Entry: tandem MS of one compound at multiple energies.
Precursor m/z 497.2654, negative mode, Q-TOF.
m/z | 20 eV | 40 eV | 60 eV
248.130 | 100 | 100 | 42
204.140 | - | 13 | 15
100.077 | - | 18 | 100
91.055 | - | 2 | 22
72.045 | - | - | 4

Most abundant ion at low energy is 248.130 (C14H18NO3-); at high energy it is 100.077 (C5H10NO-).
adduct: [2M-H]-
formula: C14H19NO3
smiles: CCC(C)C(=O)NCCc1cccc(C(=O)O)c1
